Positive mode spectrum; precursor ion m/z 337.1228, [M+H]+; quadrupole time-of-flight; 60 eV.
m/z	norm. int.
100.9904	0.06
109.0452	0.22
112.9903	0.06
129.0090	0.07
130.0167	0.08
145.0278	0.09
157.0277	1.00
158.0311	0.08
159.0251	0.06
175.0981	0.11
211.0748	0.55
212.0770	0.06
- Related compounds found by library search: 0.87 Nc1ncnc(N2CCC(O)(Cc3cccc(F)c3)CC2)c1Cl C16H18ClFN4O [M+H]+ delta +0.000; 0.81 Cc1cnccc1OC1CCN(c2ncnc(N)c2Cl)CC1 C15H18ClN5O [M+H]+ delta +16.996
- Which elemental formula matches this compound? C16H18ClFN4O
- Peak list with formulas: 211.0748 C9H12ClN4+, 157.0277 C5H6ClN4+, 109.0452 C7H6F+
- Telltale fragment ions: 109.0452 = fluorobenzyl
- Enter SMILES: c1cc(F)ccc1CC1(CO)CCN(c2ncnc(N)c2Cl)C1
